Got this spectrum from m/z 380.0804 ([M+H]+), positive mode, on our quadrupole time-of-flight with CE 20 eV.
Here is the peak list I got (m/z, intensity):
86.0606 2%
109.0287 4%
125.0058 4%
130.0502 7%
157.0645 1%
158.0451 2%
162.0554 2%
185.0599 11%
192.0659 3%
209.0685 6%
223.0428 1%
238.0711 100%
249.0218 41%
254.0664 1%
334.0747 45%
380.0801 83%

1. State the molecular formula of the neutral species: C17H17NO7S
2. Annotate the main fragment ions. 334.0747 C16H16NO5S+; 249.0218 C12H9O4S+; 238.0711 C11H12NO5+
3. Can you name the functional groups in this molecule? carboxylic acid; amide; sulfone; benzene ring; morpholine; furan
4. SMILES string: O=C(O)C1CN(C(=O)c2occc2CS(=O)(=O)c2ccccc2)CCO1
